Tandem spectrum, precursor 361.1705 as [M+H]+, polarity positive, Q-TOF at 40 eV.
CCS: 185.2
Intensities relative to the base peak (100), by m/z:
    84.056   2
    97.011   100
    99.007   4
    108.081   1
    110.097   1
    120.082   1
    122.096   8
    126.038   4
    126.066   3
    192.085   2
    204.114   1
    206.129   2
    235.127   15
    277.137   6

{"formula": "C18H24N4O2S", "smiles": "c1sccc1CN(C(C)=O)C1CC12CCN(Cc1noc(C)n1)CC2"}
